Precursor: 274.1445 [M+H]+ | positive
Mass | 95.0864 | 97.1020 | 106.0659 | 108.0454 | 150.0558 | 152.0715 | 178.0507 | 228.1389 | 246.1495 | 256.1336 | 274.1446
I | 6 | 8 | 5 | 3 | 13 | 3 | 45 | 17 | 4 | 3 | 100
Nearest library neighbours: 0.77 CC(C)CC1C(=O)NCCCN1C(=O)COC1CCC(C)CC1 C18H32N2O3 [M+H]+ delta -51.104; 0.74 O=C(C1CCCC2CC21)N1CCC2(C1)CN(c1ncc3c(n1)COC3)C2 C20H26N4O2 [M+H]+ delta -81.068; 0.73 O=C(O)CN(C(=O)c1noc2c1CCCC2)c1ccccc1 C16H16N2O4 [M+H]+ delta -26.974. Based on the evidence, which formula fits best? C16H19NO3. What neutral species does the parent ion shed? CH2O2 (formic acid (or H2O + CO)) to 228.1389. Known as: 2-[4-(cyclohept-4-ene-1-amido)phenyl]acetic acid. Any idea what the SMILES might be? O=C(O)Cc1ccc(NC(=O)C2CCC=CCC2)cc1. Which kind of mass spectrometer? Bruker timsTOF Pro 2. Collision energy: 20 eV. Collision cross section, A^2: 170.8.
